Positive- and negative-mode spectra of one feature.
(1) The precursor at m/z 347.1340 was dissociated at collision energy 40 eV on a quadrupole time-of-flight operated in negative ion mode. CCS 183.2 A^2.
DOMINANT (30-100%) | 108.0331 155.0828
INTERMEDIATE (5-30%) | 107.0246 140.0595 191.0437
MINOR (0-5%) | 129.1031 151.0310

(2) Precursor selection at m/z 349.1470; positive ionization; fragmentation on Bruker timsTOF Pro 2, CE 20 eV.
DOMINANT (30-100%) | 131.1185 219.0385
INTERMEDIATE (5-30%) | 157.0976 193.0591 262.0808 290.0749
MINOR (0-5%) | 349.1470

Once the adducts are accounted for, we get 348.1413 from 347.1340 as [M-H]-, 348.1397 from 349.1470 as [M+H]+.
Question: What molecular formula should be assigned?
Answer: C14H19F3N4O3
Question: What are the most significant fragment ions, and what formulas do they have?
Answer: from the [M+H]+ precursor, 290.0749 C11H11F3N3O3+, 262.0808 C10H11F3N3O2+, 219.0385 C8H6F3N2O2+, 157.0976 C7H13N2O2+, 131.1185 C6H15N2O+
Question: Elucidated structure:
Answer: CCCNC(=O)C(C)NC(=O)Nc1ccc(OCC(F)(F)F)nc1
